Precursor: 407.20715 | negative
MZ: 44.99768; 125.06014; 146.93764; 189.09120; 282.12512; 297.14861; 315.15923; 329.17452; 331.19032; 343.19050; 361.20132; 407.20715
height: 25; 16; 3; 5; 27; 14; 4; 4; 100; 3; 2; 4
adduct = [M+HCOO]-
neutral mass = 362.2093
candidate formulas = C19H32F2O2S (-0.4 ppm), C21H30O5 (-1.0 ppm), C14H27FN6O4 (+3.2 ppm), C22H34S2 (-3.4 ppm), C12H29F3N6OS (+3.8 ppm); 17 CHNOPSFCl formulas within 5 ppm
formula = C21H30O5
precursor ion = C22H31O7-
name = hydrocortisone
smiles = CC12CCC(=O)C=C1CCC1C2C(O)CC2(C)C1CCC2(O)C(=O)CO
reported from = Homo sapiens
instrument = Orbitrap ID-X
collision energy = NCE 20/30/60 merged
